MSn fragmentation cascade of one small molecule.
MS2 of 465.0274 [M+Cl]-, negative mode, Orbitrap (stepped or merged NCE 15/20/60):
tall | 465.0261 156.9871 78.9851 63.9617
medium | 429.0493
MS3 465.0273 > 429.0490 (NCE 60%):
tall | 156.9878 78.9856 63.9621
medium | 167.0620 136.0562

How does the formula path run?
C18H20Cl2FN2O3S2- -(ClH)-> C18H19ClFN2O3S2-
formula	C18H20ClFN2O3S2
smiles	CS(=O)(=O)N(CC(=O)NCCSCc1cccc(Cl)c1)c1ccc(F)cc1
